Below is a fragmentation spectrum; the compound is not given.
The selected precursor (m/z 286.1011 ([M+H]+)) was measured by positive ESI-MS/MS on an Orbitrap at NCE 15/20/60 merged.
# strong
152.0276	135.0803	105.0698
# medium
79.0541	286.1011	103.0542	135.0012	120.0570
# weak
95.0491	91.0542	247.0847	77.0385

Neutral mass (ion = [M+H]+): 286.1011 - 1.0073 = 285.0938 Da.
13 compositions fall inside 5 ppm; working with C15H15N3OS (+0.8 ppm; RDBE 10).
MS2 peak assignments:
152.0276 C6H6N3S+, loss of C9H10O
135.0803 C9H11O+, loss of C6H5N3S
105.0698 C8H9+, loss of C7H7N3OS
103.0542 C8H7+, loss of C7H9N3OS
79.0541 C6H7+, loss of C9H9N3OS
Interpreted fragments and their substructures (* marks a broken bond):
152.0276 *Nc1ncnc2sccc12
135.0803 *C(C)c1ccc(OC)cc1
105.0698 *c1ccc(C(*)C)cc1
103.0542 *c1ccc(C(*)C)cc1
Note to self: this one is c1nc(NC(C)c2ccc(OC)cc2)c2ccsc2n1, C15H15N3OS.
